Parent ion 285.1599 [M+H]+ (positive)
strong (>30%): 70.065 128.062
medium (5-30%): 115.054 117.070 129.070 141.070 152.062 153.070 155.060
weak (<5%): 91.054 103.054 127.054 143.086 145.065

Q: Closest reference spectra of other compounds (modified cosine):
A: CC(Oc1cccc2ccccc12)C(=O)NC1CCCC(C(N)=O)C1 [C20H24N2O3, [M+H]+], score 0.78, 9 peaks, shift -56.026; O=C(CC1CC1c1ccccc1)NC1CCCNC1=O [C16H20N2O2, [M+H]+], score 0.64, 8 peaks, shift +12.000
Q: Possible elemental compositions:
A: C17H20N2O2 (+0.5 ppm), C10H20N8S (-1.9 ppm), C14H24ClF3 (+2.7 ppm); 11 CHNOPSFCl formulas within 5 ppm
Q: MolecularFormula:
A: C17H20N2O2
Q: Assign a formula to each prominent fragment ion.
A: 153.070 C12H9+; 128.062 C10H8+; 70.065 C4H8N+
Q: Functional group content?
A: amide, secondary amine, benzene ring, pyrrolidine, alkyne
Q: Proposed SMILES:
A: C#CCOC1Cc2ccccc2C1NC(=O)C1CCCN1
Q: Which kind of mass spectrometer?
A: Orbitrap ID-X
Q: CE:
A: 60% (normalized)
